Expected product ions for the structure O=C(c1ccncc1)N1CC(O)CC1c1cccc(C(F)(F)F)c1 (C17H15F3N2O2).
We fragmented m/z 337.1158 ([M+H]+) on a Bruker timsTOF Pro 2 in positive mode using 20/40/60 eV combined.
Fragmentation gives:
337.116   1.000 C17H16F3N2O2+; 317.110   0.050 C17H15F2N2O2+; 165.066   0.172 C8H9N2O2+; 147.056   0.123; 119.061   0.087 C7H7N2+; 106.029   0.077 C6H4NO+; 80.050   0.214 C5H6N+; 79.042   0.213 C5H5N+
